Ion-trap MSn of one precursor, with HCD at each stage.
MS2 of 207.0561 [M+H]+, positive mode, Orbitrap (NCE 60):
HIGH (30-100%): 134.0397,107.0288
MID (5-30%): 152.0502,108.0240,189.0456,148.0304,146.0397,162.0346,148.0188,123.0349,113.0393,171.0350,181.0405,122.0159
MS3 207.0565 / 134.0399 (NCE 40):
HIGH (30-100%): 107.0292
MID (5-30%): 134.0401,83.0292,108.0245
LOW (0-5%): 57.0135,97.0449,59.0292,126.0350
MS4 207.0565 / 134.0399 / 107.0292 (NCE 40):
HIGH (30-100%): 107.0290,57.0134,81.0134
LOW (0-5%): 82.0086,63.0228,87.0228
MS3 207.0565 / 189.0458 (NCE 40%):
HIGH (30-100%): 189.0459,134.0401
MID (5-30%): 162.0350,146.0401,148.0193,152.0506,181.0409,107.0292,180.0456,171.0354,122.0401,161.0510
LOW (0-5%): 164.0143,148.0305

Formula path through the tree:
C10H8FN2O2+, minus H2O gives C10H6FN2O+
What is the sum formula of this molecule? C10H7FN2O2. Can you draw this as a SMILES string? O=C(O)c1cc(F)ccc1-n1cccn1. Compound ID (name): 5-FLUORO-2-(1H-PYRAZOL-1-YL)BENZOIC ACID.
